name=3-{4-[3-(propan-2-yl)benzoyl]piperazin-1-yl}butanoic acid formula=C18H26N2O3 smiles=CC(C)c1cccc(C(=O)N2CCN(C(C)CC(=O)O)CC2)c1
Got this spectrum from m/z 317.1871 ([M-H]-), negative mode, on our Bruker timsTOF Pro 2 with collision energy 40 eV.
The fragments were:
M/Z,Height,Annotation
174.092,999,C11H12NO-
176.108,930,C11H14NO-
188.108,356,C12H14NO-
119.086,304,C9H11-
229.134,162,C14H17N2O-
205.134,133,C12H17N2O-
231.150,114,C14H19N2O-
162.092,103,C10H12NO-
111.056,60,C5H7N2O-
186.092,46,C12H12NO-
161.097,43,C11H13O-
177.107,27,
147.080,22,C10H11O-
